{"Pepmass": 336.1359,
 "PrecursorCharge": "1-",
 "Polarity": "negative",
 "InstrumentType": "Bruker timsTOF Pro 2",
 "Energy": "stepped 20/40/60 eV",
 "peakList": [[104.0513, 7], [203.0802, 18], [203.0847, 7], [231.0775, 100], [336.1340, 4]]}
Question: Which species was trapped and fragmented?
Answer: [M-H]-
Question: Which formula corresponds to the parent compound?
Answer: C19H19N3O3
Question: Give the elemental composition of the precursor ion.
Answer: C19H18N3O3-
Question: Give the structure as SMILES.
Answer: O=C(Nc1cnc2c(c1)COCC2)C1CC(=O)N(c2ccccc2)C1
Question: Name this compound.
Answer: 5-oxo-1-phenyl-N-{5H,7H,8H-pyrano[4,3-b]pyridin-3-yl}pyrrolidine-3-carboxamide
